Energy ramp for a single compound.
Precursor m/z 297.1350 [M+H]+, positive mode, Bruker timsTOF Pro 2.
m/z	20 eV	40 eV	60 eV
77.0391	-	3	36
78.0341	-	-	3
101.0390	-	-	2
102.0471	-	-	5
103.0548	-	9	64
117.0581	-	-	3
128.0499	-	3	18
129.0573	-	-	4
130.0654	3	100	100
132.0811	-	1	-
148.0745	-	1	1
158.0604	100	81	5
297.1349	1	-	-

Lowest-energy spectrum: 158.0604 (C10H8NO+) on top. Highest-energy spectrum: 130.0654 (C9H8N+) on top.
fragments: 158.0604 C10H8NO+; 130.0654 C9H8N+; 128.0499 C9H6N+; 77.0391 C6H5+
formula: C16H16N4O2
smiles: Cn1ccc2c(C(=O)NC(c3ncon3)C3CC3)cccc21
